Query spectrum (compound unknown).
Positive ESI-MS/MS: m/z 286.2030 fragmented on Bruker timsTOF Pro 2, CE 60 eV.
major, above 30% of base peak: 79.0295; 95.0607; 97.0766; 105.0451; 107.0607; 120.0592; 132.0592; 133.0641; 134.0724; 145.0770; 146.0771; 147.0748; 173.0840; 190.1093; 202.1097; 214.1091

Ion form [M+H]+; neutral M computed as 286.2030 - 1.0073 = 285.1957.
Entry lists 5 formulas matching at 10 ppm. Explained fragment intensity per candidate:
C16H23N5 +1.3 ppm, 71%
C13H24FN5O -2.7 ppm, 34%
C15H28ClN3 -5.1 ppm, 27%
C15H27NO4 +6.0 ppm, 16%
C10H25F2N5O2 -6.7 ppm, 5%
We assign C16H23N5, which fits the MS/MS peaks best (+1.3 ppm; RDBE = 8).
Main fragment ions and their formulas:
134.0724 C7H8N3+, loss of C9H16N2
133.0641 C7H7N3+, loss of C9H17N2
97.0766 C5H9N2+, loss of C11H15N3
95.0607 C5H7N2+, loss of C11H17N3
79.0295 C4H3N2+, loss of C12H21N3
Bond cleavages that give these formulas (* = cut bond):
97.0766 *n1nc(C)cc1C
95.0607 *n1nc(C)cc1C
Solution: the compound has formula C16H23N5 and SMILES Cc1cc(C)n(-c2ccc(N3CCCC3C(C)C)nn2)n1.
